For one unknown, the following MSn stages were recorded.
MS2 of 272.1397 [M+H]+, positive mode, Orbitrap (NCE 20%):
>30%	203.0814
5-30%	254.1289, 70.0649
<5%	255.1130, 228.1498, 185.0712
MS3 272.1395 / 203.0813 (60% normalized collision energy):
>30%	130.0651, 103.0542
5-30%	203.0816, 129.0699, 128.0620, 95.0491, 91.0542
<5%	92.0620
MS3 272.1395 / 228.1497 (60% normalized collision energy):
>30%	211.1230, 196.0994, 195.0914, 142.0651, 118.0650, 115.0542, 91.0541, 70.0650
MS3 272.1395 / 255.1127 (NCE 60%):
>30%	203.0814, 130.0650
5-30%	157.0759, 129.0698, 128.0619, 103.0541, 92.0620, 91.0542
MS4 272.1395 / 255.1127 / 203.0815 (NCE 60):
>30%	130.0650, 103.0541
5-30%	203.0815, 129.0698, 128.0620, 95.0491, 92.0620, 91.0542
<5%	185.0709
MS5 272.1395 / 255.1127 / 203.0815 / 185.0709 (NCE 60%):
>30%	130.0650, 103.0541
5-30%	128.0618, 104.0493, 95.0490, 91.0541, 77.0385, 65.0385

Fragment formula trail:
C15H18N3O2+, minus CO2 gives C14H18N3+
C15H18N3O2+, minus H3N gives C15H15N2O2+, minus C4H4 gives C11H11N2O2+, minus H2O gives C11H9N2O+
formula	C15H17N3O2
smiles	Cc1ccc(-c2cc(C(=O)NC3(CO)CC3)[nH]n2)cc1
